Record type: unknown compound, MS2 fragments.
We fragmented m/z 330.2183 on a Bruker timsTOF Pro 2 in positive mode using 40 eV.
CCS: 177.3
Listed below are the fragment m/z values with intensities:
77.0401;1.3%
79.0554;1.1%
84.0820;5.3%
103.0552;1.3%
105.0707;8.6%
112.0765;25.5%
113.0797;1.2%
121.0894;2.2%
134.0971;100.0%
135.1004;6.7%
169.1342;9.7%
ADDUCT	[M+H]+
FORMULA	C19H27N3O2
SMILES	Cc1cccc(C)c1NCC(=O)N1CCC(C(=O)NC2CC2)CC1
NAME	N-cyclopropyl-1-{2-[(2,6-dimethylphenyl)amino]acetyl}piperidine-4-carboxamide
